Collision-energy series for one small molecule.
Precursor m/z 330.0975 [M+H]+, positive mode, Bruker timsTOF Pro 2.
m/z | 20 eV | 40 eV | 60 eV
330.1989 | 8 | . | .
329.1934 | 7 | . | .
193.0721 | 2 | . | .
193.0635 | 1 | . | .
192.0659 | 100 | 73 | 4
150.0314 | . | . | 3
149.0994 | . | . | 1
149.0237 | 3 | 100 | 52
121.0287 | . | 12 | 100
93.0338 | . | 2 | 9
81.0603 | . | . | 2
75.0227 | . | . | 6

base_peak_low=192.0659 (C10H10NO3+); base_peak_high=121.0287 (C7H5O2+)
fragments: 192.0659 C10H10NO3+; 149.0237 C8H5O3+; 121.0287 C7H5O2+
formula: C17H15NO6
smiles: O=C(O)c1ccc(C(=O)NCCOc2ccc3c(c2)OCO3)cc1
